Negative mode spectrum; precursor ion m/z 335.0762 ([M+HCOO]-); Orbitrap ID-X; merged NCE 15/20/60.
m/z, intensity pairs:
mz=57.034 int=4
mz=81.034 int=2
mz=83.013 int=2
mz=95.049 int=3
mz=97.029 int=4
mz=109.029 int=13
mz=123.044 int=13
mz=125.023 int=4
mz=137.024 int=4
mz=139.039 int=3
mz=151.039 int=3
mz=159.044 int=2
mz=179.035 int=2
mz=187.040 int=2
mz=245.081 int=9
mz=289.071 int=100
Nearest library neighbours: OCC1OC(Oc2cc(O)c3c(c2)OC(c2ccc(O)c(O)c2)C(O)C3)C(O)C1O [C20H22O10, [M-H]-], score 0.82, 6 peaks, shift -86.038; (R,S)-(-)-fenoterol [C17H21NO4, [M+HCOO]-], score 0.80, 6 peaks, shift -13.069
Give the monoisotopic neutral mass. 290.0790
Which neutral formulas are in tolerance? C9H15N4O5P (0.0 ppm), C8H17ClF2N4OS (+0.1 ppm), C10H21Cl2FN2S (-2.3 ppm), C15H14O6 (-3.6 ppm), C7H16ClFN4O5 (-4.6 ppm); 23 CHNOPSFCl formulas within 5 ppm
Which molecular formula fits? C15H14O6
Give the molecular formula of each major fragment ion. 289.071 C15H13O6-; 245.081 C14H13O4-; 137.024 C7H5O3-; 125.023 C6H5O3-; 123.044 C7H7O2-; 109.029 C6H5O2-; 97.029 C5H5O2-; 57.034 C3H5O-
Biosynthetic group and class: Shikimates and Phenylpropanoids; Flavonoids
Identify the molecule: (+)-catechin
Structure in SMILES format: Oc1cc(O)c2c(c1)OC(c1ccc(O)c(O)c1)C(O)C2
